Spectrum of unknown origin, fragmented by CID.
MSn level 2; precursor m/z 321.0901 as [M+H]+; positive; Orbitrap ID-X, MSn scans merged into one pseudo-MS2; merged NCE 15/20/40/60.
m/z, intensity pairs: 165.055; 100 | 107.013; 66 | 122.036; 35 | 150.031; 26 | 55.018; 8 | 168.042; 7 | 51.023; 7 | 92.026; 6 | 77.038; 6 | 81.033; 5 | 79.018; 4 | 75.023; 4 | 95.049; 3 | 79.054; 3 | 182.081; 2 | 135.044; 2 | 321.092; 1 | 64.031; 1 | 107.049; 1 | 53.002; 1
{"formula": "C15H16N2O4S", "smiles": "COc1cccc(OC)c1C(=O)NC(=S)NCc1ccco1"}
